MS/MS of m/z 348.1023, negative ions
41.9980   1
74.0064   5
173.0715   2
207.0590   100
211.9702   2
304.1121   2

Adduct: [M-H]-
Neutral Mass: 349.1096
Formula: C16H19N3O4S
Fragments: 207.0590 C10H11N2OS-, 74.0064 C2H4NS-
Np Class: Amino acids and Peptides > β-lactams > Penicillins
Groups: carboxylic acid; amide; lactam; primary amine; thioether; benzene ring
Name: Ampicillin
Smiles: O=C(NC1C(=O)N2C1SC(C)(C)C2C(=O)O)C(N)c1ccccc1
Reported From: Streptomyces niveus, Streptomyces koyangensis and 2 more
Instrument: Orbitrap ID-X
Collision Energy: NCE 20%
